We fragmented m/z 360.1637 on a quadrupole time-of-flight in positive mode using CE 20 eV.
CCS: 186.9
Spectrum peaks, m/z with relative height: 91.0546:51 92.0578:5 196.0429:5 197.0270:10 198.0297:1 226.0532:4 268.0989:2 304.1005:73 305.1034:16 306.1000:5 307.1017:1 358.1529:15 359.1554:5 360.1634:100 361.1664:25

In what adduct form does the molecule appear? [M+H]+. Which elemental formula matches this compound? C20H25NO3S. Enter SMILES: CCC(C)N(Cc1ccccc1)C(=O)c1ccc(C)c(S(C)(=O)=O)c1. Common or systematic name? N-benzyl-N-(butan-2-yl)-3-methanesulfonyl-4-methylbenzamide.
